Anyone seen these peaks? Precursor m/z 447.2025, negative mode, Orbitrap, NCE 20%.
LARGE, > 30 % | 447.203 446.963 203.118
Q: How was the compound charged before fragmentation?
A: [M-H]-
Q: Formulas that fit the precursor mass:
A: C20H37ClN4OS2 (+0.1 ppm), C12H33ClN10O4S (+0.5 ppm), C10H26F6N10O3 (+0.9 ppm), C25H28N4O4 (-2.9 ppm); 81 CHNOPSFCl formulas within 5 ppm
Q: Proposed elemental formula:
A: C25H28N4O4
Q: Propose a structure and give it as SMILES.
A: COc1ccccc1-c1noc(CCCC(=O)Nc2ccc(C(=O)N3CCCCC3)cc2)n1
Q: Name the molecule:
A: 4-[3-(2-methoxyphenyl)-1,2,4-oxadiazol-5-yl]-N-[4-(piperidin-1-ylcarbonyl)phenyl]butanamide
